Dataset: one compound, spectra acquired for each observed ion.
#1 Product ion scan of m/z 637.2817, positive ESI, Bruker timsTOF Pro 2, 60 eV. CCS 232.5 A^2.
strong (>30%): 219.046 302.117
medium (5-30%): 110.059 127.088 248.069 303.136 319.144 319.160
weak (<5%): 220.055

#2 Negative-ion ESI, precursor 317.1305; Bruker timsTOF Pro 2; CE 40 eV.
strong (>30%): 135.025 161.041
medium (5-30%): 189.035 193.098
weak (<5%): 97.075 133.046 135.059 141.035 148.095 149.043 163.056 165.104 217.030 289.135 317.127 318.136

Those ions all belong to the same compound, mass 318.1372 from 637.2817 as [2M+H]+, 318.1378 from 317.1305 as [M-H]-.
{"formula": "C17H19FN2O3", "fragments": "from the [M-H]- precursor, 217.030 C12H6FO3-; 193.098 C10H13N2O2-; 161.041 C10H6FO-", "name": "1-{5-[(4-fluorophenoxy)methyl]furan-2-carbonyl}piperidin-3-amine", "smiles": "NC1CCCN(C(=O)c2ccc(COc3ccc(F)cc3)o2)C1"}
